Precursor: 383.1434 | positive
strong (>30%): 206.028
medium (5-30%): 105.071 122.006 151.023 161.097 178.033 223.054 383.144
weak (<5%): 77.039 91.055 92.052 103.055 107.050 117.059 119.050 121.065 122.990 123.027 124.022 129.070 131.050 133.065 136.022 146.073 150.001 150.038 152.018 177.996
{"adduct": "[M+H]+", "neutral_mass": "382.1351", "candidate_formulas": "C21H22N2O3S (+2.6 ppm), C23H20F2O3 (-5.0 ppm), C23H23ClO3 (+6.7 ppm); 123 CHNOPSFCl formulas within 10 ppm", "formula": "C21H22N2O3S", "fragments": "206.028 C10H8NO2S+; 178.033 C9H8NOS+; 161.097 C11H13O+", "smiles": "COc1ccccc1C1(CNC(=O)c2ccc3c(c2)NC(=O)CCS3)CC1", "instrument": "Bruker timsTOF Pro 2", "collision_energy": "stepped 20/40/60 eV", "ccs": "194.2"}
